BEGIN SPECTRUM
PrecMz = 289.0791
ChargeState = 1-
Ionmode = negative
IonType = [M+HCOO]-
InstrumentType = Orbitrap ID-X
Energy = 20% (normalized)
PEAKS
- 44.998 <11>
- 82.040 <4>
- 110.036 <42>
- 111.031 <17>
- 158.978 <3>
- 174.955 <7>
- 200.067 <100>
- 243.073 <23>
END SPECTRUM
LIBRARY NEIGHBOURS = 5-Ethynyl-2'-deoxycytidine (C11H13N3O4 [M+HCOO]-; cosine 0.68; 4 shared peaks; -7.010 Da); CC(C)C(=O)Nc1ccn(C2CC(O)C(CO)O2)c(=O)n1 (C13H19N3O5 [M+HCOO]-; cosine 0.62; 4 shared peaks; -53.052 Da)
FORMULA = C8H12N4O5
FRAGMENTS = 243.073 C8H11N4O5-, 200.067 C7H10N3O4-, 111.031 C3H3N4O-, 110.036 C4H4N3O-, 82.040 C3H4N3-
NEUTRAL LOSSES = CH2O2 (formic acid from the adduct) to 243.073
NP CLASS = Carbohydrates; Nucleosides; Purine nucleos(t)ides
SMILES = Nc1ncn(C2OC(CO)C(O)C2O)c(=O)n1
NAME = 5-azacytidine
REPORTED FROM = Streptomyces sparsogenes
